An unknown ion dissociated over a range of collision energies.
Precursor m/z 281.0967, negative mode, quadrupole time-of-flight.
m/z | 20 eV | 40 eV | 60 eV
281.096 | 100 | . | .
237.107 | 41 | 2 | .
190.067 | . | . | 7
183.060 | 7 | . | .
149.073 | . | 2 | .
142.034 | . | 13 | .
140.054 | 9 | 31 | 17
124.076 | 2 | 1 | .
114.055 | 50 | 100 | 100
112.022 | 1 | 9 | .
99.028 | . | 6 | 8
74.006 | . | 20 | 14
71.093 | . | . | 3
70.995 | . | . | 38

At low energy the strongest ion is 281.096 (C13H17N2O3S-), but at high energy 114.055 (C5H8NO2-) outgrows it.
adduct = [M-H]-
formula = C13H18N2O3S
smiles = C(CC(=O)N1CCC(C(=O)O)C1)Cc1csc(C)n1
name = 1-[4-(2-methyl-1,3-thiazol-4-yl)butanoyl]pyrrolidine-3-carboxylic acid
